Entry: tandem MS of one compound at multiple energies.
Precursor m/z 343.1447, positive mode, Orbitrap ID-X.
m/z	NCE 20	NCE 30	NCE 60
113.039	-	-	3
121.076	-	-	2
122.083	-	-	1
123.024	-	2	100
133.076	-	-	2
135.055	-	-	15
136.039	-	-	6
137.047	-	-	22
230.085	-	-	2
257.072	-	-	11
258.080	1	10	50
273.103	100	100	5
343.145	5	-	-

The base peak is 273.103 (C15H14FN2O2+) when the collision energy is low and 123.024 (C7H4FO+) when it is high.
adduct: [M+H]+
fragments: 273.103 C15H14FN2O2+; 258.080 C14H11FN2O2+; 257.072 C14H10FN2O2+; 137.047 C7H7NO2+; 135.055 C7H7N2O+; 123.024 C7H4FO+
formula: C19H19FN2O3
smiles: CN1C(=O)C(C)(C)COc2cc(NC(=O)c3cccc(F)c3)ccc21
